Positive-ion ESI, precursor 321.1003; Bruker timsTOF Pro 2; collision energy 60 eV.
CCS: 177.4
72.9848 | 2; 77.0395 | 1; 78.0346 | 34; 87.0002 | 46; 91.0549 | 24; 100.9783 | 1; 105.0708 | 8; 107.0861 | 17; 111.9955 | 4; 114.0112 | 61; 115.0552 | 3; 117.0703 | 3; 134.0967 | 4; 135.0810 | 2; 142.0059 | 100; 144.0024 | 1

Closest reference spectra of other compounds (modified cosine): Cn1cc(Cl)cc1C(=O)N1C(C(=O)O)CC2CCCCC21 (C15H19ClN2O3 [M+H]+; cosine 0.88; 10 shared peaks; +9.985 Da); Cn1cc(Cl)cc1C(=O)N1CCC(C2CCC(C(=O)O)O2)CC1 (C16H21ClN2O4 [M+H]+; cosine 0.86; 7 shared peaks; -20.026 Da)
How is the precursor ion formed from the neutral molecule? [M+H]+
Which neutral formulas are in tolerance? C16H17ClN2O3 (+0.8 ppm), C10H18ClN6O2P (+4.0 ppm), C14H21FO3S2 (+4.4 ppm), C16H17ClF4 (-7.7 ppm); 76 CHNOPSFCl formulas within 10 ppm
Based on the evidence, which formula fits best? C16H17ClN2O3
What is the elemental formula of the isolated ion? C16H18ClN2O3+
Class-specific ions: 91.0549 = benzyl/tropylium
Predicted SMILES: c1(Cl)cc(C(=O)NC(C(=O)O)c2cc(C)cc(C)c2)n(C)c1
